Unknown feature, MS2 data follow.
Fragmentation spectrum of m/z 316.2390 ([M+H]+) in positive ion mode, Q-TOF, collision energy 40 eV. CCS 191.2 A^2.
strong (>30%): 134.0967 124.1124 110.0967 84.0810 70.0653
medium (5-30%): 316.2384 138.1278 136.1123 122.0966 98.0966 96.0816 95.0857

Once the [M+H]+ adduct is accounted for, M = 316.2390 - 1.0073 = 315.2317 Da.
Mass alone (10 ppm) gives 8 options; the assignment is C19H29N3O, error +2.1 ppm, RDBE 7.
My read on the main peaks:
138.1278 C9H16N+, loss of C10H14N2O
136.1123 C9H14N+, loss of C10H16N2O
134.0967 C9H12N+, loss of C10H18N2O
124.1124 C8H14N+, loss of C11H16N2O
110.0967 C7H12N+, loss of C12H18N2O
96.0816 C6H10N+, loss of C13H20N2O
95.0857 C7H11+, loss of C12H19N3O
84.0810 C5H10N+, loss of C14H20N2O; tetrahydropyridinium (piperidine type)
70.0653 C4H8N+, loss of C15H22N2O
Cleaved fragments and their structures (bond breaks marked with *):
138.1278 *CCC1C(C*)CCCN1C
136.1123 *CCC1C(C*)CCCN1C
96.0816 *C1CCCN(C)C1*
70.0653 *CCCN(*)C
Everything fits CCc1cccc(NC(=O)CN2CCC3C(CCCN3C)C2)c1, a C19H29N3O molecule.
This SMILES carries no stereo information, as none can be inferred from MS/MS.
